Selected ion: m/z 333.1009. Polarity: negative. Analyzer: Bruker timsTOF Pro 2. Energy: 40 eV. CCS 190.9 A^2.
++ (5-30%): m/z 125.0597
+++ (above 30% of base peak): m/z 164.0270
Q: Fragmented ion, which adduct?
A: [M-H]-
Q: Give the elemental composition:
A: C17H19ClN2O3
Q: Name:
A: 4-(3-chloro-1-methyl-1H-indole-2-amido)cyclohexane-1-carboxylic acid
Q: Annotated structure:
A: Cn1c(C(=O)NC2CCC(C(=O)O)CC2)c(Cl)c2ccccc21
